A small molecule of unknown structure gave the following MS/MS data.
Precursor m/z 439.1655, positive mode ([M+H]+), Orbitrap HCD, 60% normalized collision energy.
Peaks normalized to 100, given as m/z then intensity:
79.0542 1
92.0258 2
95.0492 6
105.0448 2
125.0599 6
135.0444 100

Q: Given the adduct [M+H]+, what is the neutral mass? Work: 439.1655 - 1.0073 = 438.1582 Da.
Candidates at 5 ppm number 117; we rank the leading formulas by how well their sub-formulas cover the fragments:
C12H26N10O4S2 +0.5 ppm, 100%
C27H22N2O4 +0.6 ppm, 100%
C20H22N8O2S -1.0 ppm, 100%
C19H23F5N2O4 +1.0 ppm, 100%
C14H21F3N8O5 -1.1 ppm, 100%
Parsimony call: C27H22N2O4 (+0.6 ppm, RDBE 18) beats C12H26N10O4S2, which covers the fragments equally but needs more heteroatom kinds.
Assign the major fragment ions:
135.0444 C8H7O2+, loss of C19H16N2O2; methylenedioxybenzyl or methoxybenzoyl
95.0492 C6H7O+, loss of C21H16N2O3
ID: COc1ccc(C(=O)NN2C(=O)C3C4c5ccccc5C(C)(c5ccccc54)C3C2=O)cc1  FORMULA: C27H22N2O4
